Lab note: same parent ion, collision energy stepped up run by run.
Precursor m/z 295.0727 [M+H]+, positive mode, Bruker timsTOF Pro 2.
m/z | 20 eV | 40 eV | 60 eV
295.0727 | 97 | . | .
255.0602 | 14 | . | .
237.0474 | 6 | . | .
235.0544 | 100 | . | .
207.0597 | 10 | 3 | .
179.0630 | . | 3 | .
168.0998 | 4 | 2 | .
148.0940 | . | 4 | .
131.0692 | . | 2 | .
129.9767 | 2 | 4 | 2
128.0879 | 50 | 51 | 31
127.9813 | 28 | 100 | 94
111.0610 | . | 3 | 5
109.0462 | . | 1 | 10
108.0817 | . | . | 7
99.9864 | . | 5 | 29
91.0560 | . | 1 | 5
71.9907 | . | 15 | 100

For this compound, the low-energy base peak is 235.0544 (C11H11N2O2S+) and the high-energy base peak is 71.9907 (C2H2NS+).
formula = C11H13F3N2O2S
smiles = CC1(C)C(C(F)(F)F)CCN1C(=O)c1csc(=O)[nH]1
name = 4-[2,2-dimethyl-3-(trifluoromethyl)pyrrolidine-1-carbonyl]-2,3-dihydro-1,3-thiazol-2-one
